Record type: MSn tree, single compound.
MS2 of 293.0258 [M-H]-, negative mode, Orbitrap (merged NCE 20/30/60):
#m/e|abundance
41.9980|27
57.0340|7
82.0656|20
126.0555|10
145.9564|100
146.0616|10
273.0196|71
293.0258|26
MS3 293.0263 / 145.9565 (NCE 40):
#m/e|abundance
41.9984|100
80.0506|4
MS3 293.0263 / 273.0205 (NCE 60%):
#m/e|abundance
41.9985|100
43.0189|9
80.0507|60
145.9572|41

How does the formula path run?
C11H12Cl2FN2O2-, minus C6H10FNO2 gives C5H2Cl2N-
C11H12Cl2FN2O2-, minus FH gives C11H11Cl2N2O2-
Formula: C11H13Cl2FN2O2
Smiles: CC(C)(O)C(F)CNC(=O)c1cnc(Cl)cc1Cl
Name: (R)-4,6-DICHLORO-N-(2-FLUORO-3-HYDROXY-3-METHYLBUTYL)NICOTINAMIDE
